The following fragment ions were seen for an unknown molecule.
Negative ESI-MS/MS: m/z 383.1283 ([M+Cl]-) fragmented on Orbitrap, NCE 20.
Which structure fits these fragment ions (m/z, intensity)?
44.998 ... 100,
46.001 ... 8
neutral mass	348.1586
precursor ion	C20H20ClN4O2-
formula	C20H20N4O2
rdbe	13
groups	amide; benzene ring; pyridine; pyrazole
smiles	O=C(NC1CC(Cn2cccn2)C1)c1ccc(Oc2cccnc2)cc1
